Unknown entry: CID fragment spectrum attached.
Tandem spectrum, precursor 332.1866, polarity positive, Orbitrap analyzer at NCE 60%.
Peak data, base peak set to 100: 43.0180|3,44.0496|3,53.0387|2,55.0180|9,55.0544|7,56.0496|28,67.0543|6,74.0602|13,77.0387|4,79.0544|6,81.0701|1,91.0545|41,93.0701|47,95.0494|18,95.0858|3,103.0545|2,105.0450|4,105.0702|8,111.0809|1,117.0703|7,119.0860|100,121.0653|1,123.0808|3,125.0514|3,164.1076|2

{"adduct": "[M+H]+", "formula": "C19H25NO4", "smiles": "c1ccc(CC)c(CC(=O)NC2CCOC3(C2)CC(C(=O)O)C3)c1"}
